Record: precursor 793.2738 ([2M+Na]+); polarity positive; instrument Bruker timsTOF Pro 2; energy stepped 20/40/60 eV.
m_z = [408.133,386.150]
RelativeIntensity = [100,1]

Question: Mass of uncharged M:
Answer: 385.1426
Question: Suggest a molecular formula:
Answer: C23H19N3O3
Question: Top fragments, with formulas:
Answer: 408.133 C23H19N3NaO3+
